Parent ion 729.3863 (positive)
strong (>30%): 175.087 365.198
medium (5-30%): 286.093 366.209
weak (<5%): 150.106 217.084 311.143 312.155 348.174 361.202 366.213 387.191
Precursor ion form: [2M+H]+. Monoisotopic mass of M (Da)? 364.1899. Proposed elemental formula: C21H24N4O2. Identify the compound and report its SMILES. COc1cccc2[nH]cc(CCNC(=O)c3ccc(NCC4CC4)nc3)c12. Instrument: Bruker timsTOF Pro 2. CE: 40 eV. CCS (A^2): 268.5.
